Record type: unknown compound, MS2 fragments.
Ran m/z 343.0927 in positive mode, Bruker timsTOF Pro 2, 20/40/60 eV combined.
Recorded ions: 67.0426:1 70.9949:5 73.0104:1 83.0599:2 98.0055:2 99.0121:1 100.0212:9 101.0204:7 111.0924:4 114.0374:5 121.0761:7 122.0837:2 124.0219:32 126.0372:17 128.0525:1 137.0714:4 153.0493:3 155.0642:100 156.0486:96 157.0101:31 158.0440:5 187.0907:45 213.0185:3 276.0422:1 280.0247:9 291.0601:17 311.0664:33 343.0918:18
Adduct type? [M+H]+. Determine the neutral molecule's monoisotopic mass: 342.0850. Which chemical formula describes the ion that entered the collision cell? C15H17F2N2O3S+. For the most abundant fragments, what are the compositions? 311.0664 C14H13F2N2O2S+; 291.0601 C14H12FN2O2S+; 280.0247 C13H8F2NO2S+; 157.0101 C7H3F2O2+; 155.0642 C7H11N2S+; 126.0372 C6H8NS+; 124.0219 C6H6NS+; 100.0212 C4H6NS+. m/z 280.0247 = C13H8F2NO2S+. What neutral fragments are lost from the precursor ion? CH4O (methanol) to 311.0664. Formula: C15H16F2N2O3S. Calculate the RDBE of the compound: 8. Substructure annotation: amide, phenol, methoxy, benzene ring, thiazole, aryl fluoride. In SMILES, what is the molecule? COC(C)c1nc(CN(C)C(=O)c2c(O)cc(F)cc2F)cs1.
